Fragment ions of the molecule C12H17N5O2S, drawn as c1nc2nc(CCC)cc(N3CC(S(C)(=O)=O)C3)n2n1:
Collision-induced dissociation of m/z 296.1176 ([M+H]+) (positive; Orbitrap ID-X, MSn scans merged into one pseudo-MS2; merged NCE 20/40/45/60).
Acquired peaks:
61.0106 66 C2H5S+
83.0477 58
121.0509 79 C5H5N4+
122.0587 58
149.0696 259 C6H7N5+
162.0775 343 C7H8N5+
177.1012 102
186.0775 92 C9H8N5+
188.0933 65 C9H10N5+
202.1089 148 C10H12N5+
216.1247 473 C11H14N5+
296.1176 999 C12H18N5O2S+
